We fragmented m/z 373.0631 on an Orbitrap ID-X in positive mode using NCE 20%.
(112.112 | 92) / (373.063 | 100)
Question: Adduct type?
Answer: [M+H]+
Question: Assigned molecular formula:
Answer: C12H17IN6
Question: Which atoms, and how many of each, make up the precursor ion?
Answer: C12H18IN6+
Question: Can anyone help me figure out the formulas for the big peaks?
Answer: 112.112 C7H14N+
Question: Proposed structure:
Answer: CN1CCC(Cn2nc(I)c3c(N)ncnc32)CC1
